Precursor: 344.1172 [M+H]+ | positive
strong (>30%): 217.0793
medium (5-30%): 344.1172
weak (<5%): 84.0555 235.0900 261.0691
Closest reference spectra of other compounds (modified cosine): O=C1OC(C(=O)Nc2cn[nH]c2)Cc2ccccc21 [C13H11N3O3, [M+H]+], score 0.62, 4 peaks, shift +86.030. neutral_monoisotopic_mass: 343.1103. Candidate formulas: C14H19FN3O4P (+0.6 ppm), C13H21ClF3N3S (+0.7 ppm), C16H17N5O2S (-1.1 ppm), C8H19ClFN9OS (-1.9 ppm), C11H17F4N5OS (+2.7 ppm); 32 CHNOPSFCl formulas within 5 ppm. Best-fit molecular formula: C16H17N5O2S. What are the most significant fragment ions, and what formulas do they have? 217.0793 C12H13N2S+. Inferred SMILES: Cc1ccc(C)c2sc(N3CC(OC(=O)c4cn(C)nn4)C3)nc12. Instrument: Orbitrap ID-X. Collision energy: NCE 20.
